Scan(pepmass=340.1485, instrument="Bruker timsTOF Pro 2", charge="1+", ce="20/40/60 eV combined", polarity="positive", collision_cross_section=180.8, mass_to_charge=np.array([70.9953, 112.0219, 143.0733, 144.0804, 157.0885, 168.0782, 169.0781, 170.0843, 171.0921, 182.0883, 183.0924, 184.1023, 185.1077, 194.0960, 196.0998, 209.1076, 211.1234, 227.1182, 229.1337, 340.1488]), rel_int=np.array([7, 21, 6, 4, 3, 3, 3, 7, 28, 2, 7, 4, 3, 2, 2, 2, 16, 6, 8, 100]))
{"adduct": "[M+H]+", "precursor_ion": "C19H22N3OS+", "formula": "C19H21N3OS", "groups": "aniline nitrogen, benzene ring, pyridine, pyrrolidine, thiazole", "smiles": "Cc1cc(N2CCC(OCc3csc(C)n3)C2)c2ccccc2n1", "name": "2-methyl-4-{3-[(2-methyl-1,3-thiazol-4-yl)methoxy]pyrrolidin-1-yl}quinoline"}
